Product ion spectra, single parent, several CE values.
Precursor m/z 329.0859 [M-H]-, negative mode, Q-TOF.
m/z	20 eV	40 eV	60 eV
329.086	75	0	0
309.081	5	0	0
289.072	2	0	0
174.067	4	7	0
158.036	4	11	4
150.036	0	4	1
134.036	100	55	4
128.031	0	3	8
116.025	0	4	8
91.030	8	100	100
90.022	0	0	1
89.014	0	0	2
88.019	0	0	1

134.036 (C6H4N3O-) is most intense at low collision energy but is overtaken by 91.030 (C5H3N2-) at high collision energy.
Peak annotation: 158.036 C8H4N3O-; 134.036 C6H4N3O-; 91.030 C5H3N2-. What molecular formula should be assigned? C16H12F2N4O2. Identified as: 4-cyano-N-[1-(2,6-difluorophenyl)-5-oxopyrrolidin-3-yl]-1H-pyrrole-2-carboxamide. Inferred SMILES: N#Cc1c[nH]c(C(=O)NC2CC(=O)N(c3c(F)cccc3F)C2)c1.
